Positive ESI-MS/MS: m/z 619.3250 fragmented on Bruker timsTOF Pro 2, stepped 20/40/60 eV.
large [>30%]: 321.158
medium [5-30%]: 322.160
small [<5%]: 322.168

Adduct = [2M+Na]+
Formula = C18H22N2O2
Fragments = 321.158 C18H22N2NaO2+
